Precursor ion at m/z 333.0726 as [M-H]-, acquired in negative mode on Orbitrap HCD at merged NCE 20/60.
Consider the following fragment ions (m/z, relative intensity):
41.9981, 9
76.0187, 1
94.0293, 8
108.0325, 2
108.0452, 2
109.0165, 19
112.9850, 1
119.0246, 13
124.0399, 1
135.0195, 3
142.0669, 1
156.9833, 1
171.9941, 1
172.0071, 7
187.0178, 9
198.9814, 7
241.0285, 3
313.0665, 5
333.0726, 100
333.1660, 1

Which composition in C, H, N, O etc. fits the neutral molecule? C13H16F2N2O4S. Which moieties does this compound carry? amide; methoxy; sulfonamide; pyridine. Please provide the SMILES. COc1ccc(S(=O)(=O)NC(=O)C2CCC(F)(F)CC2)cn1.
